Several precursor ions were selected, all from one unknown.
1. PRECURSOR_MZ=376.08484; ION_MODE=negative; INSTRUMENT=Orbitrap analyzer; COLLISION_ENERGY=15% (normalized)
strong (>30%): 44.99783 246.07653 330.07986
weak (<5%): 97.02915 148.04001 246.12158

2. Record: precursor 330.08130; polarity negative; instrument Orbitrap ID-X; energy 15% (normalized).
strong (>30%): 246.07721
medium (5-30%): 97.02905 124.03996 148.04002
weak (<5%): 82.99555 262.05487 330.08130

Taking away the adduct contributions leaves 331.0866 from 376.08484 as [M+HCOO]-; 331.0886 from 330.08130 as [M-H]-.
Molecular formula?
C17H17NO4S
Formula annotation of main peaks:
from the [M+HCOO]- precursor, 330.07986 C17H16NO4S-; 246.07653 C13H12NO4-
Output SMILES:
Cc1cc(C(=O)NCC(O)(c2ccoc2)c2cccs2)c(C)o1
